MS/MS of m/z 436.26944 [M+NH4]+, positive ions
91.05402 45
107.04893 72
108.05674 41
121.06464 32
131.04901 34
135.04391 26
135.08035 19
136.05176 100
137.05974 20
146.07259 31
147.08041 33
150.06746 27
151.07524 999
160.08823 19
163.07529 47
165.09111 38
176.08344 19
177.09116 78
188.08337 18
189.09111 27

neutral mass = 418.2355
formula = C24H34O6
precursor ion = C24H38NO6+
fragments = 177.09116 C11H13O2+; 163.07529 C10H11O2+; 151.07524 C9H11O2+; 136.05176 C8H8O2+; 107.04893 C7H7O+
diagnostic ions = 121.06464 = methoxybenzyl; 107.04893 = hydroxybenzyl; 91.05402 = benzyl/tropylium
class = Dibenzylbutane lignans
np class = Shikimates and Phenylpropanoids > Lignans > Dibenzylbutane lignans
smiles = COCC(Cc1ccc(OC)c(OC)c1)C(COC)Cc1ccc(OC)c(OC)c1
name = Phyllanthin
instrument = Orbitrap ID-X
collision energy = 60% (normalized)
